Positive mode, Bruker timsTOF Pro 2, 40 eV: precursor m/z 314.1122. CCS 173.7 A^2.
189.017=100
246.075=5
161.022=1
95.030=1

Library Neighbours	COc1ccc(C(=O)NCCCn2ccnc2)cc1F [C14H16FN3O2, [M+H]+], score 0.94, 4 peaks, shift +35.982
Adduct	[M+H]+
Formula	C14H14F3N3O2
Groups	amide; benzene ring; imidazole; trifluoromethyl
Smiles	O=C(NCCCn1ccnc1)c1ccc(OC(F)(F)F)cc1
Name	N-[3-(1H-imidazol-1-yl)propyl]-4-(trifluoromethoxy)benzamide
